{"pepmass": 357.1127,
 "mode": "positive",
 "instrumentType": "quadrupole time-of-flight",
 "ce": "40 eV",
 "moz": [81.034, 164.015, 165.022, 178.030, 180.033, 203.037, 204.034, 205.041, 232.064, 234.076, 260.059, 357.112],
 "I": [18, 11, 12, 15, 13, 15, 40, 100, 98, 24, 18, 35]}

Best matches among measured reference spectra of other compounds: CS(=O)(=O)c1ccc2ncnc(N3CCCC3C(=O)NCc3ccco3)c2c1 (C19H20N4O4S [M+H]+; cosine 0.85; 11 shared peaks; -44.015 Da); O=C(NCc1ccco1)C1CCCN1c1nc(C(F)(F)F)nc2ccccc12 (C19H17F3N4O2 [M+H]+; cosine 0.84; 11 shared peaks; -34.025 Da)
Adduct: [M+H]+
What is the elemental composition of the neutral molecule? C18H17ClN4O2
Precursor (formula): C18H18ClN4O2+
Write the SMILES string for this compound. O=C(NCc1ccco1)C1CCCN1c1ncnc2cc(Cl)ccc12
